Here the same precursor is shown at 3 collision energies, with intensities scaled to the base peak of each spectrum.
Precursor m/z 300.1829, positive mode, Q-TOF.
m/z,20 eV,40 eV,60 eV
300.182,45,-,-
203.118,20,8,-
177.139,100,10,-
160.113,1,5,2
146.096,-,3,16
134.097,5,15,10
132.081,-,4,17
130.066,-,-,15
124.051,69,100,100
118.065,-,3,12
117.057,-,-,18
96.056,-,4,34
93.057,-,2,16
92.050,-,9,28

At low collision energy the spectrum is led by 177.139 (C11H17N2+); at high energy, 124.051 (C5H6N3O+) takes over.
ADDUCT: [M+H]+
FRAGMENTS: 203.118 C12H15N2O+, 177.139 C11H17N2+, 146.096 C10H12N+, 134.097 C9H12N+, 132.081 C9H10N+, 130.066 C9H8N+, 124.051 C5H6N3O+, 118.065 C8H8N+
FORMULA: C16H21N5O
SMILES: Cn1nccc1NC(=O)N1CCC(Cc2cccnc2)CC1
